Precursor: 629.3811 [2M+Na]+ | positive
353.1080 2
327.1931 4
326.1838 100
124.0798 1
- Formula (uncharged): C17H25N3O2
- formula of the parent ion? C34H50N6NaO4+
- Instrument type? Bruker timsTOF Pro 2
- Collision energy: 20 eV
- CCS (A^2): 255.1
